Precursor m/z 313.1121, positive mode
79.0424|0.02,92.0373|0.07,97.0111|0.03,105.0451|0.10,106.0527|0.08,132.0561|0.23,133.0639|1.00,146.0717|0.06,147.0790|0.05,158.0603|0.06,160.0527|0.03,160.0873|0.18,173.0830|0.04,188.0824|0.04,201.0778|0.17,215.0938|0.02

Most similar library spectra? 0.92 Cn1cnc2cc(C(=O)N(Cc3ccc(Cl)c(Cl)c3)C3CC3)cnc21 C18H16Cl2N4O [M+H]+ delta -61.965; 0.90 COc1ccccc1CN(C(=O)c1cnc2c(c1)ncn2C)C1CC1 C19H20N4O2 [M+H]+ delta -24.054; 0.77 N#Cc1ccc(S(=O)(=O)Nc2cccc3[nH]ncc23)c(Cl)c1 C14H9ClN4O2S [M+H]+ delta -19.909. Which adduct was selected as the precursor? [M+H]+. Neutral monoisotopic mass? 312.1045. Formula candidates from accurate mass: C11H19F2N2O4P (-0.7 ppm), C16H16N4OS (+1.1 ppm), C15H21ClN2OS (-4.8 ppm); 47 CHNOPSFCl formulas within 10 ppm. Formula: C16H16N4OS. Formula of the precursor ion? C16H17N4OS+. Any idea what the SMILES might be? Cn1cnc2cc(C(=O)N(Cc3cccs3)C3CC3)cnc21. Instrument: Bruker timsTOF Pro 2. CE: 60 eV. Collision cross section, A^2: 177.6.
